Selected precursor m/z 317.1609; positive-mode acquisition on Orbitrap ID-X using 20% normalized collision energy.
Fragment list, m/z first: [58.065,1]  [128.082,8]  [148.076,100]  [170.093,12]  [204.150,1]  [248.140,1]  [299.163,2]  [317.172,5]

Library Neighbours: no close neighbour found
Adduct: [M+H]+
Formula: C16H20N4O3
Rdbe: 9
Smiles: CC(=O)NC(C)(C)c1noc(C2NCCOc3ccccc32)n1
